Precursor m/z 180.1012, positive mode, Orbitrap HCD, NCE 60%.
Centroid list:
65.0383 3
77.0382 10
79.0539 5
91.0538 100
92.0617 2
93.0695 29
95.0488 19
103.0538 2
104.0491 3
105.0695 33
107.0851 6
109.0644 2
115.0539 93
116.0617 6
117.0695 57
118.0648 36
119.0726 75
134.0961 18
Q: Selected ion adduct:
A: [M+H]+
Q: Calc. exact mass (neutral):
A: 179.0946
Q: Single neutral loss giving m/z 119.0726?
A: C2H5O2
Q: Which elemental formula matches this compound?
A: C10H13NO2
Q: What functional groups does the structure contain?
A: carboxylic acid, primary amine, benzene ring
Q: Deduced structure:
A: Cc1ccc(CC(N)C(=O)O)cc1
